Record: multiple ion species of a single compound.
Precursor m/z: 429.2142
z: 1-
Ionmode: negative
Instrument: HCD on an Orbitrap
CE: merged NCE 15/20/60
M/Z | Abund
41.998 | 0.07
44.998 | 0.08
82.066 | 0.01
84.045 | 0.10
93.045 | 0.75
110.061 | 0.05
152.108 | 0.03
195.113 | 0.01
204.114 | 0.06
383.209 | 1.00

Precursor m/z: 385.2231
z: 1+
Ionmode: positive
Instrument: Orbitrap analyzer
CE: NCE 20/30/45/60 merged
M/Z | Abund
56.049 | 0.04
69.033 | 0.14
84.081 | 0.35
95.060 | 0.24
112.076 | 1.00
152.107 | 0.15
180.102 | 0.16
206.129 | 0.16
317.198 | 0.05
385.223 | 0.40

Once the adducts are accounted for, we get 384.2160 from 429.2142 as [M+HCOO]-; 384.2158 from 385.2231 as [M+H]+.
1. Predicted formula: C21H28N4O3
2. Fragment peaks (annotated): from the [M+HCOO]- precursor, 383.209 C21H27N4O3-, 204.114 C11H14N3O-, 93.045 C5H5N2-, 84.045 C4H6NO-, 41.998 CNO-
3. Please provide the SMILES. O=C(Nc1ccccn1)C1CCN(C(=O)C2CCN(C(=O)C3CC3)CC2)CC1
